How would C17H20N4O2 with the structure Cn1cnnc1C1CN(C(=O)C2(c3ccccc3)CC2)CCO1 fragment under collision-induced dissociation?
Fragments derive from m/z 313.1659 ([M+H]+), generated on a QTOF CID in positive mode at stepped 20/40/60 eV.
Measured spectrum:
MAJOR [above 30% of base peak]: 117.0704 [C9H9+],313.1668 [C17H21N4O2+],115.0548 [C9H7+] | MODERATE [5-30%]: 91.0546 [C7H7+],145.0655 [C10H9O+] | MINOR [below 5%]: 169.1092 [C7H13N4O+]
CCS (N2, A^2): 169.2
